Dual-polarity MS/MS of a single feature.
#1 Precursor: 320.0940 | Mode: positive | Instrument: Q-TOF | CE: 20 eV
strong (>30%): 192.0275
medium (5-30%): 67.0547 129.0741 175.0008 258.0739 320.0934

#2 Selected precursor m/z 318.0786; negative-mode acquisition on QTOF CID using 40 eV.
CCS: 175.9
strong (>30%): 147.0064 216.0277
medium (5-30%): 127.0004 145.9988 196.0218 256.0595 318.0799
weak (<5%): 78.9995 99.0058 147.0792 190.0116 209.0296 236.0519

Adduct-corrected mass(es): 319.0867 from 320.0940 as [M+H]+, 319.0859 from 318.0786 as [M-H]-.
{"formula": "C14H16F3NO2S", "fragments": "from the [M-H]- precursor, 256.0595 C12H9F3NO2-, 216.0277 C9H5F3NO2-, 196.0218 C9H4F2NO2-, 147.0064 C6H2F3O-, 127.0004 C6HF2O-", "smiles": "CCSC1CCC(NC(=O)c2cc(F)c(F)c(O)c2F)C1", "name": "N-[3-(ethylsulfanyl)cyclopentyl]-2,4,5-trifluoro-3-hydroxybenzamide"}
